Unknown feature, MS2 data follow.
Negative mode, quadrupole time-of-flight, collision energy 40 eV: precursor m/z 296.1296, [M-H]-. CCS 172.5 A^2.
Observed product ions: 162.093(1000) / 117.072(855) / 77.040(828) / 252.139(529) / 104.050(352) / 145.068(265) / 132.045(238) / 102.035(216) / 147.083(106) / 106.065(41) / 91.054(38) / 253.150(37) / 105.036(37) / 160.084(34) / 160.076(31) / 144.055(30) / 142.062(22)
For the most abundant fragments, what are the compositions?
162.093 C10H12NO-; 117.072 C9H9-; 77.040 C6H5-
What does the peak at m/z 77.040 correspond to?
C6H5-
The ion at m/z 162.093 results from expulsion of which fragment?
C8H6O2
Formula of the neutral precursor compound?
C18H19NO3
How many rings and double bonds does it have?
10
Structure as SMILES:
Cc1cccc(CCC(=O)NCc2cccc(C(=O)O)c2)c1
